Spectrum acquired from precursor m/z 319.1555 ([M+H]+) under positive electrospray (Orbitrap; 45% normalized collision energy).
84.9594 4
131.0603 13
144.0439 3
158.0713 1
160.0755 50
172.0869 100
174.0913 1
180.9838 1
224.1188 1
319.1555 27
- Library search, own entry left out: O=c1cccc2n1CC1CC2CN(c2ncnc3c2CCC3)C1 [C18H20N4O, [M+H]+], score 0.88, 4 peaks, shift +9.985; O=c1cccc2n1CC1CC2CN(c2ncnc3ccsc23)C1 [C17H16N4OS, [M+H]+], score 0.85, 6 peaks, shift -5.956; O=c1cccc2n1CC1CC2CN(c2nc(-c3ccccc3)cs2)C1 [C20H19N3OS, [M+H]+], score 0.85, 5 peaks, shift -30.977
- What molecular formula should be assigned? C19H18N4O
- Main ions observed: 172.0869 C10H10N3+; 160.0755 C10H10NO+; 131.0603 C8H7N2+
- Annotation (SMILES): O=c1cccc2n1CC1CC2CN(c2cnc3ccccc3n2)C1
